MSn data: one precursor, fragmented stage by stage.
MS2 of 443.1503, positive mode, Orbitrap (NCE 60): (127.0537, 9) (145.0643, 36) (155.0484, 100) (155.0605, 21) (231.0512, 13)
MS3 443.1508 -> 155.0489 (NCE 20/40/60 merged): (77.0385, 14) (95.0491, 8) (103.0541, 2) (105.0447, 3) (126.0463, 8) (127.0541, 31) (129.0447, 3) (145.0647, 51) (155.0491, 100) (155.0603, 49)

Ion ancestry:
C28H19N4O2+ -(C17H12N4O)-> C11H7O+
ADDUCT	[M+H]+
FORMULA	C28H18N4O2
SMILES	c1(-c2cc(=O)nc3n(-c4ccccc4)nc(C(=O)c4ccc5ccccc5c4)n23)ccccc1
